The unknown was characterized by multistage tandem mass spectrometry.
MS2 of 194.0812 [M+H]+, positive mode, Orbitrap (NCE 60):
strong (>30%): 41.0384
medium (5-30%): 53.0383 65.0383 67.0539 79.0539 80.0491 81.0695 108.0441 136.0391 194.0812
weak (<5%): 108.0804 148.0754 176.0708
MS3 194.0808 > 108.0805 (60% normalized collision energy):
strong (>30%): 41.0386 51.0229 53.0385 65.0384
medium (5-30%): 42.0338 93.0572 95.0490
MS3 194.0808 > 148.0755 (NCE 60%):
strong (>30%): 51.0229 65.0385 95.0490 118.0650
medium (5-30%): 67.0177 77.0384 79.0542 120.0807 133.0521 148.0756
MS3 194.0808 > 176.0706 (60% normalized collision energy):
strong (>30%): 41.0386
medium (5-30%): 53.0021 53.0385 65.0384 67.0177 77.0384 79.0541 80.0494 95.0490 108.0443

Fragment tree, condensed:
C10H12NO3+ -(C3H2O3)-> C7H10N+
C10H12NO3+ -(CH2O2)-> C9H10NO+
C10H12NO3+ -(H2O)-> C10H10NO2+
What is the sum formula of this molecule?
C10H11NO3
Identify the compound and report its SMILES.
Cc1cc(=O)c(C(=O)O)cn1C1CC1
